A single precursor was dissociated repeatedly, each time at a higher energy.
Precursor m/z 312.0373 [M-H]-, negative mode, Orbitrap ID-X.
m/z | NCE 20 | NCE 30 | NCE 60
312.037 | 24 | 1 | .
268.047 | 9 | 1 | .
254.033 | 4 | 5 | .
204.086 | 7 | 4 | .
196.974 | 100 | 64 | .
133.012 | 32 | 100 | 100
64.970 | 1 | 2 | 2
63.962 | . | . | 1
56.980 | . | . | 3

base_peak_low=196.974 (C8H5O2S2-); base_peak_high=133.012 (C8H5S-)
Determine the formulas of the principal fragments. 196.974 C8H5O2S2-, 133.012 C8H5S-. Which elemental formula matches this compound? C13H15NO4S2. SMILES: CCCN(CC(=O)O)S(=O)(=O)c1csc2ccccc12.
